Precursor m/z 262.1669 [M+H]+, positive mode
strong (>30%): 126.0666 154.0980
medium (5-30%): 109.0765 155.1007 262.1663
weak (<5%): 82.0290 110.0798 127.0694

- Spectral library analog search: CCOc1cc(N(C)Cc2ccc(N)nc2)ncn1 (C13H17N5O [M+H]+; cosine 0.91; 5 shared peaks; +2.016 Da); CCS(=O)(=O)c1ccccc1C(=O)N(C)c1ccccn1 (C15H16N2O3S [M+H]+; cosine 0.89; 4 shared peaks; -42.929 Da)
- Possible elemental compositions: C10H20FN5O2 (-1.8 ppm), C13H19N5O (+2.5 ppm), C11H24N3O2P (-3.8 ppm), C13H27NS2 (+4.3 ppm), C12H23NO5 (+7.7 ppm); 7 CHNOPSFCl formulas within 10 ppm
- Assigned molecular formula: C13H19N5O
- What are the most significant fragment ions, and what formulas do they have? 154.0980 C7H12N3O+; 126.0666 C5H8N3O+; 109.0765 C6H9N2+
- Anyone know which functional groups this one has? pyrazole, pyrimidine
- Give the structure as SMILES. CCOc1cc(N(C)C(C)c2cnn(C)c2)ncn1
- Instrument: Bruker timsTOF Pro 2
- CE: 20 eV
- CCS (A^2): 163.6
